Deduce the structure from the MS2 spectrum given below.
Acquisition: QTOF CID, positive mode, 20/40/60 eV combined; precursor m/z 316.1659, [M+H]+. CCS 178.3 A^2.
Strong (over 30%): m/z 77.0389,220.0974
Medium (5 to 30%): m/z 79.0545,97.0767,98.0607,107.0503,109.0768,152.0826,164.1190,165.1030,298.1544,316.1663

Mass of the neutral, [M+H]+ basis: 316.1659 - 1.0073 = 315.1586 Da
Note: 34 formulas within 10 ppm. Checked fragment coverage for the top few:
C17H21N3O3 +1.1 ppm, 100%
C10H21N9OS -1.1 ppm, 100%
C12H22ClN7O +3.8 ppm, 100%
C11H22N7O2P +4.3 ppm, 100%
Tie-break: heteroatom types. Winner C17H21N3O3 (+1.1 ppm, RDBE 9); runner-up C10H21N9OS needs more element kinds.
Annotated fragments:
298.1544 C17H20N3O2+, loss of water (H2O)
220.0974 C12H14NO3+, loss of C5H8N2
165.1030 C9H13N2O+, loss of C8H9NO2
109.0768 C6H9N2+, loss of C11H13NO3
107.0503 C7H7O+, loss of C10H15N3O2
98.0607 C5H8NO+, loss of C12H14N2O2
97.0767 C5H9N2+, loss of C12H13NO3
79.0545 C6H7+, loss of C11H15N3O3
77.0389 C6H5+, loss of C11H17N3O3; phenyl
Thus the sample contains N-[(2R,3S)-2-(1,5-dimethyl-1H-pyrazol-4-yl)oxolan-3-yl]-2-phenoxyacetamide (C17H21N3O3), drawn as Cc1c(C2OCCC2NC(=O)COc2ccccc2)cnn1C.
Note: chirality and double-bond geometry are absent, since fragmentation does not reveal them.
